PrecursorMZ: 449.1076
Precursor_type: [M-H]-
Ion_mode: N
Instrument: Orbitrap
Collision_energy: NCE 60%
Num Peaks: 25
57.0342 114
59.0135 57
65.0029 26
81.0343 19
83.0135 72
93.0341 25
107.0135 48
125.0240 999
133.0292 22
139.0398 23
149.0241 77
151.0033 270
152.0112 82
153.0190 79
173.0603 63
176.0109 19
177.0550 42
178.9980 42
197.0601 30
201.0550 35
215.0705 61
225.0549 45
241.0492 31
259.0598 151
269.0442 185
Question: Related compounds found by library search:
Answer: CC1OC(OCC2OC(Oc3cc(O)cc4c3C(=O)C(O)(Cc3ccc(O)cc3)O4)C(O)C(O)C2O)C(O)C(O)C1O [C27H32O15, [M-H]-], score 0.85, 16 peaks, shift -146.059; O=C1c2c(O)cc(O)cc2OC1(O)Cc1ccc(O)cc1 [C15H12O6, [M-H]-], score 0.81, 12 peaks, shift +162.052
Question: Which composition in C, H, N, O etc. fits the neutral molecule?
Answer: C21H22O11
Question: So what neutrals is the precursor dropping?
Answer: C6H12O6 (a hexose) to 269.0442
Question: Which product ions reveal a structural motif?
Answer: 59.0135 = acetate or sugar cross-ring ion
Question: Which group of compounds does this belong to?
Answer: Flavonoids / Flavonoid glycosides
Question: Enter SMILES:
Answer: c1(O)ccc(CC2(O)Oc3cc(O)cc(OC4OC(CO)C(O)C(O)C4O)c3C2=O)cc1
Question: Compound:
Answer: Hovetrichoside C
